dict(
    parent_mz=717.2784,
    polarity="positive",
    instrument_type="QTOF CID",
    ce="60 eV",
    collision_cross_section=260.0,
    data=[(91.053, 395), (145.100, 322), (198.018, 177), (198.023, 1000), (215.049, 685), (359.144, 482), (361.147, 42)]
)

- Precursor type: [2M+H]+
- Monoisotopic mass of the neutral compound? 358.1351
- What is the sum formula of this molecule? C19H22N2O3S
- Identify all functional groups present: amide, aniline nitrogen, sulfonamide, benzene ring
- Structure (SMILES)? CS(=O)(=O)Nc1ccc(C(=O)NCC2(c3ccccc3)CCC2)cc1
- Give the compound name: 4-methanesulfonamido-N-[(1-phenylcyclobutyl)methyl]benzamide
